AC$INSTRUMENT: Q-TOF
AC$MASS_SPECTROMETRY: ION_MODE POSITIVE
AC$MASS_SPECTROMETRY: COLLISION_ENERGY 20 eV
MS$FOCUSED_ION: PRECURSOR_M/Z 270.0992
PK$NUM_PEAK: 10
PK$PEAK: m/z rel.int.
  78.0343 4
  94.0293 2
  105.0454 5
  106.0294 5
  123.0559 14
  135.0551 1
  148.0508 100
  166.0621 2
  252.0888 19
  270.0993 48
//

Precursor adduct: [M+H]+. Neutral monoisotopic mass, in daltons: 269.0913. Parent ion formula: C13H12N5O2+. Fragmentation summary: 252.0888 C13H10N5O+, 148.0508 C7H6N3O+, 123.0559 C6H7N2O+, 106.0294 C6H4NO+, 105.0454 C6H5N2+. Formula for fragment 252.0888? C13H10N5O+. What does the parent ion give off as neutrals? H2O (water) to 252.0888. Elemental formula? C13H11N5O2. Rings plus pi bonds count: 11. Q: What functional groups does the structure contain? amide, pyridine, furan. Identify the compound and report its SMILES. O=C(NCc1nc(-c2ccco2)n[nH]1)c1ccccn1.
